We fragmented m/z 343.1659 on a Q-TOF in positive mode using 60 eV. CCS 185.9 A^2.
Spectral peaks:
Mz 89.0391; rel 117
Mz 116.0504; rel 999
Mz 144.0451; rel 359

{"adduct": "[M+H]+", "formula": "C19H22N2O4", "groups": "carboxylic acid, amide, benzene ring, indole, piperidine", "smiles": "O=C(O)C1CCOC1C1CCN(C(=O)c2ccc3[nH]ccc3c2)CC1", "name": "(2S)-2-[1-(1H-indole-5-carbonyl)piperidin-4-yl]oxolane-3-carboxylic acid"}
